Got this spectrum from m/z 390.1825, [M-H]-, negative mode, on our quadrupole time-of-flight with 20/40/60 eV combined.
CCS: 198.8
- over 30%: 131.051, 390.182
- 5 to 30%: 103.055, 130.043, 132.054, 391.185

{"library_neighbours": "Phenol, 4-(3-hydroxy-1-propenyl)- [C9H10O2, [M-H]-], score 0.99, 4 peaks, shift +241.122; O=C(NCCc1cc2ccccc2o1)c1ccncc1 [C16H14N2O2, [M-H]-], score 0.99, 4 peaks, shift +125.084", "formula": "C23H25N3O3", "precursor_ion": "C23H24N3O3-", "fragments": "131.051 C9H7O-; 103.055 C8H7-", "rdbe": "13", "smiles": "c12ccccc1OCC(C(=O)Nc1cccc(CN3CCC(C(N)=O)CC3)c1)=C2"}
